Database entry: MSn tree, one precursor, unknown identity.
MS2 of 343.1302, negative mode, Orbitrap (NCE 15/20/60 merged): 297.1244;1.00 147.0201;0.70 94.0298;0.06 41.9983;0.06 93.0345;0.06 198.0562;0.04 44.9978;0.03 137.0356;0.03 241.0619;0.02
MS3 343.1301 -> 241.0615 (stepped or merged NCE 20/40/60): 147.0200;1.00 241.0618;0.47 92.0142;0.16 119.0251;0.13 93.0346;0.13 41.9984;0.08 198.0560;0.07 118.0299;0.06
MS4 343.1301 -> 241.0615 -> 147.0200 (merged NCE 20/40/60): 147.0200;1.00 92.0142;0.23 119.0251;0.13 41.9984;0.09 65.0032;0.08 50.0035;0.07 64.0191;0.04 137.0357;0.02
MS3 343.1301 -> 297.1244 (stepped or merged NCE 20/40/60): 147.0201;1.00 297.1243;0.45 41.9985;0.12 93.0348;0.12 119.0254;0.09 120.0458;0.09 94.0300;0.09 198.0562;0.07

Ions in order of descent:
C18H19N2O5- -(C5H10O2)-> C13H9N2O3- -(C6H6O)-> C7H3N2O2-
C18H19N2O5- -(CH2O2)-> C17H17N2O3-
So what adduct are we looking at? [M+HCOO]-
Formula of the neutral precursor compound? C17H18N2O3
Write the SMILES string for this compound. c12ccccc1OC(C)(C)CC2NC(=O)c1cc[nH]c(=O)c1
